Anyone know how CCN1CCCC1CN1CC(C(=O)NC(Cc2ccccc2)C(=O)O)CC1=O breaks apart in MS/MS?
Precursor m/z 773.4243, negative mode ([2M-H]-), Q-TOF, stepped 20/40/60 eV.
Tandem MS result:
strong (>30%): 386.208
medium (5-30%): 202.087 342.218
weak (<5%): 164.071 773.421
CCS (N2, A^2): 275.9
